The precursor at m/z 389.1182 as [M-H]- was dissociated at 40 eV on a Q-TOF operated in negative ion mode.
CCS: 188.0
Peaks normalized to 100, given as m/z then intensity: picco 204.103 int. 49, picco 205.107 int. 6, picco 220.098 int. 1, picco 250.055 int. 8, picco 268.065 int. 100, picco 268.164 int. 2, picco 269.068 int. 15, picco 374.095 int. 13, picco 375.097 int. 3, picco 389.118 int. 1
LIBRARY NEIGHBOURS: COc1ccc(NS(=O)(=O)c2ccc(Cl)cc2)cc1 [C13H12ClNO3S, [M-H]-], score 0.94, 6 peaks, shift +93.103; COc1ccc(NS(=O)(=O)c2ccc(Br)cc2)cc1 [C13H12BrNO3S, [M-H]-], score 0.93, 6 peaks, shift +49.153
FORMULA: C19H22N2O5S
FRAGMENTS: 374.095 C18H18N2O5S-; 268.065 C12H14NO4S-; 250.055 C12H12NO3S-; 204.103 C12H14NO2-
SMILES: COc1ccc(NS(=O)(=O)c2cc(C(=O)N3CCOCC3)ccc2C)cc1
